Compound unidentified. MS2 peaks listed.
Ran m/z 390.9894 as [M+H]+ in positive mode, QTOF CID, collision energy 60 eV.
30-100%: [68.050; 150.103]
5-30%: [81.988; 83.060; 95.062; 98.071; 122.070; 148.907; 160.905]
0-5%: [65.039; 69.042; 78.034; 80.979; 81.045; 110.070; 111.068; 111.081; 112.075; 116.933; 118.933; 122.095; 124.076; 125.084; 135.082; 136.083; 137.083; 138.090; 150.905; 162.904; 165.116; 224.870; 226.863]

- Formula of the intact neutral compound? C12H15BrN4O2S2
- Substructure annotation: sulfonamide, thiophene, aryl bromide
- Structure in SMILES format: CCc1nc2n(n1)CCCC2NS(=O)(=O)c1ccc(Br)s1
